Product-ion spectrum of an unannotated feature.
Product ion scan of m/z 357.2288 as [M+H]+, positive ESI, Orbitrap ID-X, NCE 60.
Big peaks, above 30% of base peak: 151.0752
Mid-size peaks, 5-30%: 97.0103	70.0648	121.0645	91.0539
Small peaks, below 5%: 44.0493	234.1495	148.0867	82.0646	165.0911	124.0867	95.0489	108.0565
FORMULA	C20H28N4O2
SMILES	C1CCC(N(C)c2ncc(C)cn2)CN1Cc1cc(OC)cc(OC)c1
